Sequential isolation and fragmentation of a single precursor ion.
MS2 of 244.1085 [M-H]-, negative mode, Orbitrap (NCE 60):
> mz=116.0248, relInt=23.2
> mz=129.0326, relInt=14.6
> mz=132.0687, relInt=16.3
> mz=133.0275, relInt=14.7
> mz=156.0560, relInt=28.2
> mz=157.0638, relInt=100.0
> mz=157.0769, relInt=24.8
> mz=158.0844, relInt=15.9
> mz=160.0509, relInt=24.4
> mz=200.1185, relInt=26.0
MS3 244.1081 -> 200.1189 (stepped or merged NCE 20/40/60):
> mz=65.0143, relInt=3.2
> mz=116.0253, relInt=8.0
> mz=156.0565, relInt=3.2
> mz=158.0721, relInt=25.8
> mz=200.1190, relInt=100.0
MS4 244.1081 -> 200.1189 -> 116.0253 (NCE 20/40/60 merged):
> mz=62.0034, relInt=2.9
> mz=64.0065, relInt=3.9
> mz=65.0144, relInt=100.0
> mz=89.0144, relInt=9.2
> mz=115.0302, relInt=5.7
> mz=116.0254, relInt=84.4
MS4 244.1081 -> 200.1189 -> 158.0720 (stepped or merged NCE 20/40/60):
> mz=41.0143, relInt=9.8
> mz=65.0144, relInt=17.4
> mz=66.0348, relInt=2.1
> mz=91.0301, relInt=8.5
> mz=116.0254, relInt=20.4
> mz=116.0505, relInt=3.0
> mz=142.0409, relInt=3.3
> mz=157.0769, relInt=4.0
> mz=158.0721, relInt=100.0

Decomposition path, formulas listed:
C13H14N3O2- -(CO2)-> C12H14N3- -(C6H12)-> C6H2N3-
C13H14N3O2- -(CO2)-> C12H14N3- -(C3H6)-> C9H8N3-
Formula: C13H15N3O2
Smiles: CC(C)n1ncc2c(C(=O)O)cc(C3CC3)nc21
